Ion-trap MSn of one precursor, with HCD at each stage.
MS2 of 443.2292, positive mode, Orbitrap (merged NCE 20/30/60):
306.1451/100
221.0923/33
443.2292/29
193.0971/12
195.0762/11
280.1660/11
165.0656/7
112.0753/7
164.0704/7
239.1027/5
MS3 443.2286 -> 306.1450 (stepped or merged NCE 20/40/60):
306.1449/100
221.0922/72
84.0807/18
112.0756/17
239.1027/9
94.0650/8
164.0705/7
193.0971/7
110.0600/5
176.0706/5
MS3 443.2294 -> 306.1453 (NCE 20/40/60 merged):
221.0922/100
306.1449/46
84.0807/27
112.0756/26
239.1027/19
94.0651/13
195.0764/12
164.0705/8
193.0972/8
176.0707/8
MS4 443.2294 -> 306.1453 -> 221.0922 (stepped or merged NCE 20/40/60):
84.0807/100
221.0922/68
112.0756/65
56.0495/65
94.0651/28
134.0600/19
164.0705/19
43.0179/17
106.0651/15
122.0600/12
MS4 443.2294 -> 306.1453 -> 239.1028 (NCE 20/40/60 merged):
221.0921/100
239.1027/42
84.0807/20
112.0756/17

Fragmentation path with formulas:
C23H31N4O5+ -(C8H11NO)-> C15H20N3O4+ -(C4H7NO)-> C11H13N2O3+
Adduct: [M+H]+
Formula: C23H30N4O5
Smiles: COc1ccc(NC(=O)N2CCC(c3nc(C(=O)N4CCOCC4)c(C)o3)CC2)c(C)c1
Name: N-(4-METHOXY-2-METHYLPHENYL)-4-[5-METHYL-4-(MORPHOLINE-4-CARBONYL)-1,3-OXAZOL-2-YL]PIPERIDINE-1-CARBOXAMIDE
